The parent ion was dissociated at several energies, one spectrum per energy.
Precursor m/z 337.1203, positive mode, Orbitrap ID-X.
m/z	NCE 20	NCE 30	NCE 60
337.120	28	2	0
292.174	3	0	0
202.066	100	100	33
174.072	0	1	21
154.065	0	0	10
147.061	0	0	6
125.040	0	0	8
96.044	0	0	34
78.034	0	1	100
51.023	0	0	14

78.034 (C5H4N+) becomes the base peak at high energy, while 202.066 (C12H9FNO+) holds that role at low energy.
How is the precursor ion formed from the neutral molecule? [M+H]+
Formula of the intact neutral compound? C17H13FN6O
Output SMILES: Fc1cc(CNc2ncnc3[nH]ncc23)ccc1Oc1cccnc1
